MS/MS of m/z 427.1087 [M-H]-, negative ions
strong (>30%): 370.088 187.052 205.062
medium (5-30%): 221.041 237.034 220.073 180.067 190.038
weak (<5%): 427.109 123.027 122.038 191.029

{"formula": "C20H20N4O5S", "precursor_ion": "C20H19N4O5S-", "groups": "amide, imide, methoxy, urea, thioether, benzene ring", "smiles": "CNC(=O)NC(=O)C(Sc1nnc(-c2cc(OC)cc(OC)c2)o1)c1ccccc1", "instrument": "Bruker timsTOF Pro 2", "collision_energy": "stepped 20/40/60 eV", "ccs": "202.7"}
